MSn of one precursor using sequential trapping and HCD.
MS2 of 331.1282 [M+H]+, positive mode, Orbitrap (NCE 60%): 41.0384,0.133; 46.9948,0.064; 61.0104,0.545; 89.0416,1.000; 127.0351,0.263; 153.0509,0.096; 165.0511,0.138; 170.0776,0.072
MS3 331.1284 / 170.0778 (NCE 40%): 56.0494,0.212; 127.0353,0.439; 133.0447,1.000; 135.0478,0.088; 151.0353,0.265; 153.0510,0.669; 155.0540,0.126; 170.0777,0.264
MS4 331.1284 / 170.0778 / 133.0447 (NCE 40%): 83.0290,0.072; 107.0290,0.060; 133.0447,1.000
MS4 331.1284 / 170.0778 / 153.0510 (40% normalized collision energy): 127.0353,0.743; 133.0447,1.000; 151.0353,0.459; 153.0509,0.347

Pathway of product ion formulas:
C15H21F2N2O2S+, minus C6H11NO2S gives C9H10F2N+, minus FH4N gives C9H6F+
C15H21F2N2O2S+, minus C6H11NO2S gives C9H10F2N+, minus H3N gives C9H7F2+
1. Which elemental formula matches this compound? C15H20F2N2O2S
2. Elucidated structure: CSCC(C)NC(=O)NC1CCOC1c1ccc(F)c(F)c1
